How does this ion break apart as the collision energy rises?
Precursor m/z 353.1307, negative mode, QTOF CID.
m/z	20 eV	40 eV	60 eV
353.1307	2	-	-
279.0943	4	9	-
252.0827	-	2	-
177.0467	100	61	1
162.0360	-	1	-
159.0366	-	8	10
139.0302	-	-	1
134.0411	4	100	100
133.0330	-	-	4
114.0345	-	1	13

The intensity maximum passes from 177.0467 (C9H6FN2O-) at low energy to 134.0411 (C8H5FN-) at high energy.
- which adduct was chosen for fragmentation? [M-H]-
- MolecularFormula: C20H19FN2O3
- Which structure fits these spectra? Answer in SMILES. C(C(=O)OC)C(NC(=O)c1cc2cc(F)ccc2[nH]1)c1ccc(C)cc1
- Molecule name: methyl 3-[(5-fluoro-1H-indol-2-yl)formamido]-3-(4-methylphenyl)propanoate
